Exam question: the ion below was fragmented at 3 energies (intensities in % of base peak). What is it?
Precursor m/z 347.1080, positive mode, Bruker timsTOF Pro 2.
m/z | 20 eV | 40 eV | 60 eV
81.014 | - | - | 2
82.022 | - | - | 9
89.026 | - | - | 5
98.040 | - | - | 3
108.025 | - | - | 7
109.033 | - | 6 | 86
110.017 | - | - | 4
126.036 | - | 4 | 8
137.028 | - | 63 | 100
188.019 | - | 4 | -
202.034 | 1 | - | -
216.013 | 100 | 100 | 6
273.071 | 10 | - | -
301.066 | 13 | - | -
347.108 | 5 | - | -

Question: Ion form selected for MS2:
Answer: [M+H]+
Question: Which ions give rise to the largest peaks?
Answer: 301.066 C12H14FN2O4S+, 273.071 C11H14FN2O3S+, 216.013 C8H7FNO3S+
Question: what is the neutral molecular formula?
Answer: C14H19FN2O5S
Question: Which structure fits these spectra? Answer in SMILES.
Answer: CCOC(=O)CN(CC)C(=O)c1ccc(F)c(NS(C)(=O)=O)c1
